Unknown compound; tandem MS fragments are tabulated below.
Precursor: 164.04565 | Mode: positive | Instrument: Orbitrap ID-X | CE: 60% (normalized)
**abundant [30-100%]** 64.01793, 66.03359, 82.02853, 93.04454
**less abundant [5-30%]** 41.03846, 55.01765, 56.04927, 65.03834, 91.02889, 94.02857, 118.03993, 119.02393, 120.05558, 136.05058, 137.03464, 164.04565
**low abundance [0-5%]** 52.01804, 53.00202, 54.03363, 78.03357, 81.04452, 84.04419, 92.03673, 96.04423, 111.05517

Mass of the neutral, [M+H]+ basis: 164.04565 - 1.0073 = 163.0384 Da
C7H5N3O2 is the only composition matching at 5 ppm (delta +1.2 ppm, RDBE 7).
My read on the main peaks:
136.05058 C6H6N3O+, loss of carbon monoxide (CO)
120.05558 C6H6N3+, loss of carbon dioxide (CO2)
118.03993 C6H4N3+, loss of formic acid (or H2O + CO) (CH2O2)
Matched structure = [1,2,4]TRIAZOLO[4,3-A]PYRIDINE-5-CARBOXYLIC ACID, C7H5N3O2, OC(=O)c1cccc2nncn12
